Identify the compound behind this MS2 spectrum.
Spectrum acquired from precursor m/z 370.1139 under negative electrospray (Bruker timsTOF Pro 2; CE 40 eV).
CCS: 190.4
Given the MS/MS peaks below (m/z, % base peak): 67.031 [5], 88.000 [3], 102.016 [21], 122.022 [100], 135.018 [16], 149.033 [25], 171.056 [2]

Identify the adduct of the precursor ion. [M-H]-. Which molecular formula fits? C15H16F3N5O3. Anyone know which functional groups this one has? carboxylic acid; amide; piperidine; pyrazole; trifluoromethyl. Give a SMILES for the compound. FC(F)(F)c1cnn(C)c1C(=O)N1CCC(n2cc(C(=O)O)cn2)CC1.
